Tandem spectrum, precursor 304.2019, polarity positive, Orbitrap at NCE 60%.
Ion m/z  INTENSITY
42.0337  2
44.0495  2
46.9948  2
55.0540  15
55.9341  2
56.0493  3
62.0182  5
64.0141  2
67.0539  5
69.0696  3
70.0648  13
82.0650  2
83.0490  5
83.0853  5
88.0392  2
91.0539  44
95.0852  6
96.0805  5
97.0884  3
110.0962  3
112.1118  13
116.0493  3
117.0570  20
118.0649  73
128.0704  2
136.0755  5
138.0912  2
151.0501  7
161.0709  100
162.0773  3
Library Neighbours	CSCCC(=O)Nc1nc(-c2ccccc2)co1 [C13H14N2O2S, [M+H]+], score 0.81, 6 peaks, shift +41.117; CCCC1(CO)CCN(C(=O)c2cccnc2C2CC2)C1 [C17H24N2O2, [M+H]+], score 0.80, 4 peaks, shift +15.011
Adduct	[M+H]+
Formula	C17H25N3O2
Precursor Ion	C17H26N3O2+
Rdbe	7
Smiles	COC1CCN(C(=O)Nc2cccc(C3CC3)n2)CC1(C)C
